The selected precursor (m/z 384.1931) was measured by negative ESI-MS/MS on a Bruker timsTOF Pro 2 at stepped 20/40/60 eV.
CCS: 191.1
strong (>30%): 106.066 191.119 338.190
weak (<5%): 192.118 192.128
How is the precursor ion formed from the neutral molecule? [M+HCOO]-. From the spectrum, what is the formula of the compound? C20H25N3O2. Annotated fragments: 338.190 C20H24N3O2-, 191.119 C11H15N2O-, 106.066 C7H8N-. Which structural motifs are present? amide; aniline nitrogen; benzene ring. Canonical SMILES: CC(=O)Nc1ccc(CNc2ccc(C(=O)NC(C)C)c(C)c2)cc1.
